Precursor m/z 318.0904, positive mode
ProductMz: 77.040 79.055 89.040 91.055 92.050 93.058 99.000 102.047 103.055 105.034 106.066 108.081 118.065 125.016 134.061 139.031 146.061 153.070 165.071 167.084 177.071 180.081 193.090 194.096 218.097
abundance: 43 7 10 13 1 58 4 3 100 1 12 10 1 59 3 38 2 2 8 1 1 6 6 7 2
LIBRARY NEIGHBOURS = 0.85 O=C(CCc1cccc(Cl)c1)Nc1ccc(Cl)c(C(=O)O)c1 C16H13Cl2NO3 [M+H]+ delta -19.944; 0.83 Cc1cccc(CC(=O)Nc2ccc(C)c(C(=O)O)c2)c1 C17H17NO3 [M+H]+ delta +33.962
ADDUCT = [M+H]+
NEUTRAL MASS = 317.0819
FORMULA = C17H16ClNO3
SMILES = Cc1ccc(C(=O)O)cc1NC(=O)CCc1cccc(Cl)c1
INSTRUMENT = Bruker timsTOF Pro 2
COLLISION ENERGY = 60 eV
CCS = 174.4
